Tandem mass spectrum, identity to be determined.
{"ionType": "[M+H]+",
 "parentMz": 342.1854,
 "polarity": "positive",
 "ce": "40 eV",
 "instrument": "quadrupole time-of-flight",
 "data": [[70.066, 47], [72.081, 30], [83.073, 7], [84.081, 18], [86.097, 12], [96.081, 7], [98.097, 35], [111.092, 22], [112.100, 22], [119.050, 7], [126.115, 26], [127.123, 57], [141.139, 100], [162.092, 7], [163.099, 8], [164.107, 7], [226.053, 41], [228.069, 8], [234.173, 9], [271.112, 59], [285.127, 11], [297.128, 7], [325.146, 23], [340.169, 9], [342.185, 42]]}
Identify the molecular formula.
C16H27N3O3S
Predicted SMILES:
CC1CN(C)CCN1CCOc1ccc(S(=O)(=O)N(C)C)cc1
